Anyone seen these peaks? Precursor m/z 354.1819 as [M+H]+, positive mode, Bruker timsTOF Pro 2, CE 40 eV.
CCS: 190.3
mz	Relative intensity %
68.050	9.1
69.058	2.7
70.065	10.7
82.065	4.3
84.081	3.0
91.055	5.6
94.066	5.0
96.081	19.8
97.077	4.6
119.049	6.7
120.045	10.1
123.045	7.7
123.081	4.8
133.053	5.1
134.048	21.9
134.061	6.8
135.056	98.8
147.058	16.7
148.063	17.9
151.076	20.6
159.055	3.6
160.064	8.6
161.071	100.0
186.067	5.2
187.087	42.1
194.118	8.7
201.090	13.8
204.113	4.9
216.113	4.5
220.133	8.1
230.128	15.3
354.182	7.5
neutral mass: 353.1739
precursor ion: C20H24N3O3+
fragments: 187.087 C11H11N2O+; 161.071 C9H9N2O+; 135.056 C7H7N2O+
formula: C20H23N3O3
groups: methoxy, tertiary amine, aniline nitrogen, benzene ring, piperazine
smiles: COc1ccc(OCCN2CCN(c3nc4ccccc4o3)CC2)cc1
